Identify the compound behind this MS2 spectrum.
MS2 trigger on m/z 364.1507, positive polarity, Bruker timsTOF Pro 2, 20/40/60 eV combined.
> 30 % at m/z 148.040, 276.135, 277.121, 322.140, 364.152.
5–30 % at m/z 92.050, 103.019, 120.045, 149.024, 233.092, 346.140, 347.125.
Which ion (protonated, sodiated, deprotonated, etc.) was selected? [M+H]+. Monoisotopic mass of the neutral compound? 363.1430. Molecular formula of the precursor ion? C17H22N3O6+. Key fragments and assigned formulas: 322.140 C15H20N3O5+, 276.135 C14H18N3O3+, 148.040 C8H6NO2+. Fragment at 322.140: C15H20N3O5+. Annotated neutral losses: C2H2O (ketene) to 322.140. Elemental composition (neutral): C17H21N3O6. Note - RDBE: 9. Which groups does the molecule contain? carboxylic acid; amide; benzene ring; morpholine. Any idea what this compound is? 2-(N-{[4-(3-carbamoylbenzoyl)morpholin-2-yl]methyl}acetamido)acetic acid. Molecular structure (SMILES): CC(=O)N(CC(=O)O)CC1CN(C(=O)c2cccc(C(N)=O)c2)CCO1.
